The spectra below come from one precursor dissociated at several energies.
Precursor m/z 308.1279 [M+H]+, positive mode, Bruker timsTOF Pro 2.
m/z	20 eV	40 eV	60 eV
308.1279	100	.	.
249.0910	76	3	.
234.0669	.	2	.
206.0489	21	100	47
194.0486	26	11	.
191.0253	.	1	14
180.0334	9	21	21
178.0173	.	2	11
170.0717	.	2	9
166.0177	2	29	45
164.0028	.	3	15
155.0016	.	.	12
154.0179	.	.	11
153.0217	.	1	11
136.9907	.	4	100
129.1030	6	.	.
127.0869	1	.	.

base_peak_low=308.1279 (C14H19ClN5O+); base_peak_high=136.9907 (C6H2ClN2+)
{"fragments": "249.0910 C12H14ClN4+; 206.0489 C10H9ClN3+; 194.0486 C9H9ClN3+; 180.0334 C8H7ClN3+; 178.0173 C8H5ClN3+; 166.0177 C7H5ClN3+; 164.0028 C7H3ClN3+; 154.0179 C6H5ClN3+", "formula": "C14H18ClN5O", "name": "2-[4-(3-chloro-5-cyanopyridin-2-yl)-1,4-diazepan-1-yl]-N-methylacetamide", "smiles": "N#Cc1cnc(N2CCCN(CC(=O)NC)CC2)c(Cl)c1"}
